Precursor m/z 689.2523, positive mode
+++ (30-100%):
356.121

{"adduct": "[2M+Na]+", "formula": "C17H20FN3OS", "precursor_ion": "C34H40F2N6NaO2S2+", "instrument": "Bruker timsTOF Pro 2", "collision_energy": "40 eV", "ccs": "230.4"}
